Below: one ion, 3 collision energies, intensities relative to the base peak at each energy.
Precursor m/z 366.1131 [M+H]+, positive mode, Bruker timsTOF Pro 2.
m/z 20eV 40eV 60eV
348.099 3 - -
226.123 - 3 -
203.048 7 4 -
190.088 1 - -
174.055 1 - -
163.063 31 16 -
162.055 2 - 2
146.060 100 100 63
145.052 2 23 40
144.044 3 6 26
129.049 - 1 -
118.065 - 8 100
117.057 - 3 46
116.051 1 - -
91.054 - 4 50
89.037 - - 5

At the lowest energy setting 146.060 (C9H8NO+) is the base peak; at the highest, 118.065 (C8H8N+) is.
Fragment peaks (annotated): 163.063 C9H9NO2+; 146.060 C9H8NO+; 145.052 C9H7NO+; 118.065 C8H8N+; 117.057 C8H7N+; 91.054 C7H7+
What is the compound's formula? C16H19N3O5S
Known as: 1-{[1-(methoxymethyl)-3,5-dimethyl-1H-pyrazol-4-yl]sulfonyl}-2,3-dihydro-1H-indole-7-carboxylic acid
Structure, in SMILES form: COCn1nc(C)c(S(=O)(=O)N2CCc3cccc(C(=O)O)c32)c1C
